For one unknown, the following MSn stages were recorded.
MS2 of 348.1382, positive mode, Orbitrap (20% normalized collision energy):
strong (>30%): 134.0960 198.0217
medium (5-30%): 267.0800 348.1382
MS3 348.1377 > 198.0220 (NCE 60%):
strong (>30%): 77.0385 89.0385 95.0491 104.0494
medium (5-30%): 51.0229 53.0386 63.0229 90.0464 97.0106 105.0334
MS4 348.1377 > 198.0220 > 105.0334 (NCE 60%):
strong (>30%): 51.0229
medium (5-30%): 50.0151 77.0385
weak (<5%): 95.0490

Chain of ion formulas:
C17H22N3O3S+ -(C9H14N2)-> C8H8NO3S+
Precursor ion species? [M+H]+
Chemical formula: C17H21N3O3S
What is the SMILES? Cc1c(C(=O)N2CCCC2c2cccn2C)cccc1S(N)(=O)=O
